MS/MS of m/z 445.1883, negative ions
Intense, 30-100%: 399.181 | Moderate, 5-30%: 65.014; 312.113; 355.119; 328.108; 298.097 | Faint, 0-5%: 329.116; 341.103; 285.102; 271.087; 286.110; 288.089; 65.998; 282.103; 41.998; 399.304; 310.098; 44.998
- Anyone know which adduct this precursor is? [M+HCOO]-
- Formulas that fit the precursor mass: C24H24N4O2 (+0.4 ppm), C17H34Cl2N2O4 (+1.3 ppm), C16H34ClN2O5P (+1.8 ppm), C16H28N6O4S (+2.1 ppm), C23H28O6 (+3.8 ppm); 53 CHNOPSFCl formulas within 5 ppm
- Composition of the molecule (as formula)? C24H24N4O2
- Which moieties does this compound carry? alcohol; nitrile; benzene ring; pyrazole
- Elucidated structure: Cc1[nH]nc2c1C(c1cc(CO)cc(-c3ccccc3)c1)(C(C)C)C(C#N)=C(N)O2
- Can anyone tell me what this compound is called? SHIN1
- Which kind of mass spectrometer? Orbitrap ID-X
- Collision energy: NCE 15/20/60 merged
